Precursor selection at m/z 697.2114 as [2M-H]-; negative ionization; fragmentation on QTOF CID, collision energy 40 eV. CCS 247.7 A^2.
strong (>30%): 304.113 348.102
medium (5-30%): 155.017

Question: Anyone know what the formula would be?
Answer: C16H19N3O4S
Question: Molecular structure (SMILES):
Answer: Cc1ccccc1S(=O)(=O)N1CCCC(n2cc(C(=O)O)cn2)C1
